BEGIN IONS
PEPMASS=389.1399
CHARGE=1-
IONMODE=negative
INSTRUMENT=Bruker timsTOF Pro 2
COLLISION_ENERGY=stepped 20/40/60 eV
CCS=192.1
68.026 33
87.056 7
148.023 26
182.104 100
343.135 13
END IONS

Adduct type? [M+HCOO]-
Anyone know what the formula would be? C16H20N6OS
Structure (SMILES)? C(Cn1cnnc1)N(C)CC(=O)NCCc1nc2ccccc2s1
